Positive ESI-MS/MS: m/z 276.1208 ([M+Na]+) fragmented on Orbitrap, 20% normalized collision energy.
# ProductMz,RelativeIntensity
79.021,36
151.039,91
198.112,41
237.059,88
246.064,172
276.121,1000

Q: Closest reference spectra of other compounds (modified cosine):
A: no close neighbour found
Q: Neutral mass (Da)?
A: 253.1314
Q: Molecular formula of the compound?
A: C13H19NO4
Q: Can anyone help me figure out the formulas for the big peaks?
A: 198.112 C10H16NO3+; 151.039 C8H7O3+
Q: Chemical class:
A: Organoheterocyclic compounds > Pyrans > Pyranones and derivatives
Q: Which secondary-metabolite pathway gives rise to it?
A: Polyketides; Cyclic polyketides; 2-pyrone derivatives
Q: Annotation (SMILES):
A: CCC(C)C(NC(C)=O)c1cc(OC)cc(=O)o1
Q: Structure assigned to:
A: Campyrone A
